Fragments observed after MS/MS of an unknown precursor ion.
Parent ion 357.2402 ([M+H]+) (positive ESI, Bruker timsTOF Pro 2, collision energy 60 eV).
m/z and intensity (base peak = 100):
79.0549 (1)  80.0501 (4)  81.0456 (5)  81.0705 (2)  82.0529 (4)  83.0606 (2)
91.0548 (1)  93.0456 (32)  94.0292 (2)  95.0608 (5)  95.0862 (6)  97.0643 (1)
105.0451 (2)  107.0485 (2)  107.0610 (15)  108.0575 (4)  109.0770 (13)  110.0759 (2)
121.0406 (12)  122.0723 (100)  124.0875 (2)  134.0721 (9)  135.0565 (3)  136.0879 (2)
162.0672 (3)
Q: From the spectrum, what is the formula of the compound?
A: C19H28N6O
Q: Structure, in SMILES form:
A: C1CCCCC12CN(C(=O)c1nnn(-c3ccn(C)n3)c1C)C2C(C)C
Q: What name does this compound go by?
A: 2-[5-methyl-1-(1-methyl-1H-pyrazol-3-yl)-1H-1,2,3-triazole-4-carbonyl]-1-(propan-2-yl)-2-azaspiro[3.5]nonane
